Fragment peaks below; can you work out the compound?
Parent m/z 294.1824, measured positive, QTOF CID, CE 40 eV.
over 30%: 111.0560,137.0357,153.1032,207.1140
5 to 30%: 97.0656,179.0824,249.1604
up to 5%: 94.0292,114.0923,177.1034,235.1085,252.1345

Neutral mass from [M+H]+: 294.1824 - 1.0073 = 293.1751 Da.
Of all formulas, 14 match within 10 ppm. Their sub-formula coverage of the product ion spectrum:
C8H23N9OS +1.7 ppm, 46%
C15H23N3O3 +4.0 ppm, 93%
C10H24ClN7O +6.9 ppm, 50%
C9H24N7O2P +7.6 ppm, 92%
C8H20FN9O2 +9.3 ppm, 75%
Coverage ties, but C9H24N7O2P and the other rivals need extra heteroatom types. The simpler C15H23N3O3 is right (+4.0 ppm; RDBE 6).
Key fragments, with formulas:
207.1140 C11H15N2O2+, loss of C4H9NO
179.0824 C9H11N2O2+, loss of C6H13NO
153.1032 C8H13N2O+, loss of C7H11NO2
137.0357 C6H5N2O2+, loss of C9H19NO
111.0560 C5H7N2O+, loss of C10H17NO2
Interpreted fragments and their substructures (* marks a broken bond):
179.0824 *C(=O)Nc1cncc(OCCC)c1
153.1032 *Nc1cncc(OCCC)c1
137.0357 *Oc1cncc(NC(*)=O)c1
111.0560 *Nc1cncc(O*)c1
Hence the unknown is c1ncc(OCCC)cc1NC(=O)C(N)C1CCOCC1, corresponding to C15H23N3O3.
